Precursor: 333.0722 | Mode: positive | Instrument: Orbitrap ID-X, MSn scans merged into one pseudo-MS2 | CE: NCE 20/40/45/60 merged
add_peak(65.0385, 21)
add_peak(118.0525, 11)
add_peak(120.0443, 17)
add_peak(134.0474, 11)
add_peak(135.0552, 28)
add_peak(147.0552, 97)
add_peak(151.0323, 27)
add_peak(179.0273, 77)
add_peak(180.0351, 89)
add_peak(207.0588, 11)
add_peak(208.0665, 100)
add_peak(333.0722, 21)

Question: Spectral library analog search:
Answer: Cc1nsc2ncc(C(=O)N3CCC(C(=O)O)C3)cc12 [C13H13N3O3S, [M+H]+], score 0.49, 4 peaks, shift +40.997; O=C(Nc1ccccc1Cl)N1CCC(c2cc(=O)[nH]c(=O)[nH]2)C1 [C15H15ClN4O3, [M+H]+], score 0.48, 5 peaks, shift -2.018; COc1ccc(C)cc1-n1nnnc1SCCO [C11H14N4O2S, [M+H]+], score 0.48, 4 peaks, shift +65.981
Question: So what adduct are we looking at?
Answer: [M+H]+
Question: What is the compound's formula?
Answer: C16H16N2O2S2
Question: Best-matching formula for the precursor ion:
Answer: C16H17N2O2S2+
Question: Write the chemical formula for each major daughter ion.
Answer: 208.0665 C10H12N2OS+, 207.0588 C10H11N2OS+, 180.0351 C8H8N2OS+, 179.0273 C8H7N2OS+, 151.0323 C7H7N2S+, 147.0552 C8H7N2O+, 118.0525 C7H6N2+
Question: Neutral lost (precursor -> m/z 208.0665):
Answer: C6H5OS
Question: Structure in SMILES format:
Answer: CCOc1ccc2c(c1)nc(SCC(=O)c1cccs1)n2C
Question: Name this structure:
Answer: 2-[(5-ethoxy-1-methyl-1H-benzimidazol-2-yl)sulfanyl]-1-(2-thienyl)ethanone
